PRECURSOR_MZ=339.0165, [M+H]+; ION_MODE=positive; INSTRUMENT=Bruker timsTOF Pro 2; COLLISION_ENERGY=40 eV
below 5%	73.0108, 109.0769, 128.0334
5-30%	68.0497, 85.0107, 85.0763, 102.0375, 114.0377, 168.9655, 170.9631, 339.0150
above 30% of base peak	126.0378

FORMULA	C14H15BrN2OS
SMILES	Cc1nc(C)c(CNC(=O)Cc2ccccc2Br)s1
